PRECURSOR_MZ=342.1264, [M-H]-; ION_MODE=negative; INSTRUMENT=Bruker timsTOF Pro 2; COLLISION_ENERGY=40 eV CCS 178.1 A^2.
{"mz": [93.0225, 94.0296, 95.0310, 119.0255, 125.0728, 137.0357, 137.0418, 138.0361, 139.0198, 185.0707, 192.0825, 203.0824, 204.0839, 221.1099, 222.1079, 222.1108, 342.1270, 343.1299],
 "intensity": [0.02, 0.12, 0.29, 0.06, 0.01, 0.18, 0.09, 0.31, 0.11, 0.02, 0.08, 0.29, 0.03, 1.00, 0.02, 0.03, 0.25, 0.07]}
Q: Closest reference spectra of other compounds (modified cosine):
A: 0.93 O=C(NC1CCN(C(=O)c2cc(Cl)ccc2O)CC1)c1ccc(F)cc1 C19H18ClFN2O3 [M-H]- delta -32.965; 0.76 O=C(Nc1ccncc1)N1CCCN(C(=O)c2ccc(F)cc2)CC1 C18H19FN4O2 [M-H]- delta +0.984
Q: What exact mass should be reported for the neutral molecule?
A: 343.1332
Q: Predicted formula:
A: C18H18FN3O3
Q: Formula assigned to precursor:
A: C18H17FN3O3-
Q: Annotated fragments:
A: 221.1099 C12H14FN2O-; 203.0824 C11H11N2O2-; 138.0361 C7H5FNO-
Q: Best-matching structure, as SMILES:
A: O=C(NC1CCN(C(=O)c2cccnc2O)CC1)c1ccc(F)cc1
Q: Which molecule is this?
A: 4-fluoro-N-[1-(2-hydroxypyridine-3-carbonyl)piperidin-4-yl]benzamide
